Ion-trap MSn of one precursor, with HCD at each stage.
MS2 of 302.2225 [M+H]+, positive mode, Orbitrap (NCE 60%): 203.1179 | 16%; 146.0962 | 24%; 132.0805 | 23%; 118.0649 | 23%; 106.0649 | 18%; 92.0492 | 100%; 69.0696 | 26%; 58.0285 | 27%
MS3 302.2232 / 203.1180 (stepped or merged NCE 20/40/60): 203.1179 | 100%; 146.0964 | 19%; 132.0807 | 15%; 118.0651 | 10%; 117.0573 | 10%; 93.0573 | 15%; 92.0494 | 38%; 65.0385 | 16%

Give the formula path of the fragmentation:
C18H28N3O+, minus C6H13N gives C12H15N2O+
Q: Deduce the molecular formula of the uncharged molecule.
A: C18H27N3O
Q: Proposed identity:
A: N-cyclopentyl-N-methyl-4-[(pyridin-3-yl)methyl]piperidine-1-carboxamide
Q: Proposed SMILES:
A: C1CC(Cc2cccnc2)CCN1C(=O)N(C)C1CCCC1
